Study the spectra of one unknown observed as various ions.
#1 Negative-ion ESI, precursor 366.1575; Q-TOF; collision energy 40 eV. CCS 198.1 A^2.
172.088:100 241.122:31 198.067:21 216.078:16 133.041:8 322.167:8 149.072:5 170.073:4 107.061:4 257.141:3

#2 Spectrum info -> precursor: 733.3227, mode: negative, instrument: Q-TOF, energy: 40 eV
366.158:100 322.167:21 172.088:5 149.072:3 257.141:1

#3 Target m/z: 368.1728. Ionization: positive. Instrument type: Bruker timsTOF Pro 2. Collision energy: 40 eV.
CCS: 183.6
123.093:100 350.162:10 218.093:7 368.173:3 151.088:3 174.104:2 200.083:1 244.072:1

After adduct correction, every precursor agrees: 367.1648 from 366.1575 as [M-H]-, 367.1650 from 733.3227 as [2M-H]-, 367.1655 from 368.1728 as [M+H]+.
Q: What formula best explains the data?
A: C19H21N5O3
Q: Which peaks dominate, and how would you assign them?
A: from the [M-H]- precursor, 322.167 C18H20N5O-, 216.078 C11H10N3O2-, 198.067 C11H8N3O-, 172.088 C10H10N3-, 133.041 C7H5N2O-
Q: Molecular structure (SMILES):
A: Cc1nn(C)c(C)c1CC(=O)Nc1cccc(-n2ncc(C(=O)O)c2C)c1
Q: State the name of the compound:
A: 5-methyl-1-{3-[2-(1,3,5-trimethyl-1H-pyrazol-4-yl)acetamido]phenyl}-1H-pyrazole-4-carboxylic acid
